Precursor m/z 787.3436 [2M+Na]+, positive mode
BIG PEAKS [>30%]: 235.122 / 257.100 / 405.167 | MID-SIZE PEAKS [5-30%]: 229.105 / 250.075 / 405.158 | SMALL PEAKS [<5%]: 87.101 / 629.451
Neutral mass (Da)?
382.1753
MolecularFormula:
C19H22N6O3
Total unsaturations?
12
Proposed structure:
COc1ccc(-c2noc(CCC(=O)N3CCC(c4nnc[nH]4)CC3)n2)cc1
Instrument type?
Bruker timsTOF Pro 2
Which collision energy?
60 eV
Collision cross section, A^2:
271.4
